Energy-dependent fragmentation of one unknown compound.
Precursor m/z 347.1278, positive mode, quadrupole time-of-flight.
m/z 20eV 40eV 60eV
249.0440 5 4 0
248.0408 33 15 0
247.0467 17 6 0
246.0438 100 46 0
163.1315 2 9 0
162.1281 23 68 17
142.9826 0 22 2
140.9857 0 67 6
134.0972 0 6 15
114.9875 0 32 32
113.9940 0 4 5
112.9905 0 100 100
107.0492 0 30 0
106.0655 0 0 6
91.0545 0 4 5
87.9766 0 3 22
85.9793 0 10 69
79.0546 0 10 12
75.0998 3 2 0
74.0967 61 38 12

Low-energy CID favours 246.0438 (C12H9ClN3O+), whereas high-energy CID favours 112.9905 (C4H2ClN2+).
What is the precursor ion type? [M+H]+
Identify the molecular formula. C17H19ClN4O2
Write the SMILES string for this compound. CCN(CC)C(=O)C(NC(=O)c1ncncc1Cl)c1ccccc1
